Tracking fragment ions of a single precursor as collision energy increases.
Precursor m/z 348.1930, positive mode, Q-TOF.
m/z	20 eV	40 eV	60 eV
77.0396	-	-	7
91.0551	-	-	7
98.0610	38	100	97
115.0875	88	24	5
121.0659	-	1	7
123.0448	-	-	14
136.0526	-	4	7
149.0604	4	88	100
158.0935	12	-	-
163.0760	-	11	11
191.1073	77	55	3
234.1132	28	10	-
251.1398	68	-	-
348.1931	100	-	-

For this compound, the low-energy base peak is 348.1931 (C18H26N3O4+) and the high-energy base peak is 149.0604 (C9H9O2+).
In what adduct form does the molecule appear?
[M+H]+
Main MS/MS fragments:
251.1398 C13H19N2O3+, 234.1132 C13H16NO3+, 191.1073 C12H15O2+, 163.0760 C10H11O2+, 158.0935 C6H12N3O2+, 149.0604 C9H9O2+, 123.0448 C7H7O2+, 115.0875 C5H11N2O+
Provide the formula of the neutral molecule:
C18H25N3O4
Propose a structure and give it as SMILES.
CN1CC(NC(=O)NCC(C)(C)c2ccc3c(c2)OCCO3)CC1=O
